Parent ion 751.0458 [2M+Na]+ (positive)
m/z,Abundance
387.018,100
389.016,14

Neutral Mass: 364.0285
Formula: C16H13ClN2O4S
Rdbe: 11
Instrument: Bruker timsTOF Pro 2
Collision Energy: stepped 20/40/60 eV
Ccs: 258.9
